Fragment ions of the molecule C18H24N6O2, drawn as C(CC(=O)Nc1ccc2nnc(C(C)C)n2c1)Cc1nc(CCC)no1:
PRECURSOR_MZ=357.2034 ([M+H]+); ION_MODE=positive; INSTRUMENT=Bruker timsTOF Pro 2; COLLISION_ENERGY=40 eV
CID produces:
mz: 81.045; 85.076; 97.029; 108.056; 111.055; 139.050; 175.099; 176.082; 177.114; 178.107; 203.093; 204.080; 231.088; 231.125; 245.140; 258.111; 272.152; 273.135; 288.146; 357.204
RelativeIntensity: 0.07; 0.05; 0.05; 1.00; 0.10; 0.30; 0.23; 0.07; 0.58; 0.09; 0.09; 0.07; 0.11; 0.09; 0.57; 0.07; 0.06; 0.99; 0.07; 0.11
ann: C4H5N2+; C4H9N2+; -; C5H6N3+; C5H7N2O+; C6H7N2O2+; C9H11N4+; C9H10N3O+; C9H13N4+; -; C10H11N4O+; -; -; C12H15N4O+; C13H17N4O+; -; -; -; -; C18H25N6O2+
CCS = 190.7
